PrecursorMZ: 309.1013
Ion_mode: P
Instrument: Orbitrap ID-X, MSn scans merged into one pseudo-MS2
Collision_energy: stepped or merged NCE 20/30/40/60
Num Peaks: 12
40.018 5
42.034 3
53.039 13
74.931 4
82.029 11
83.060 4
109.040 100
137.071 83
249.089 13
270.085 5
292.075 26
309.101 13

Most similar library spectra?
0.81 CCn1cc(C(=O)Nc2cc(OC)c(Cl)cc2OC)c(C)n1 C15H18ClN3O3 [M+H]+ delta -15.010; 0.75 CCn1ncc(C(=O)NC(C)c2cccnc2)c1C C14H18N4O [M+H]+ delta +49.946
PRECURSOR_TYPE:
[M+H]+
Formulas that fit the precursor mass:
C13H16N4O3S (-0.9 ppm), C11H10F2N8O (-1.8 ppm), C14H22Cl2O3 (-1.9 ppm); 28 CHNOPSFCl formulas within 5 ppm
Identify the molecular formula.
C13H16N4O3S
Substructure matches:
amide; sulfonamide; benzene ring; pyrazole
Please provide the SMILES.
CCn1ncc(C(=O)Nc2ccc(S(N)(=O)=O)cc2)c1C
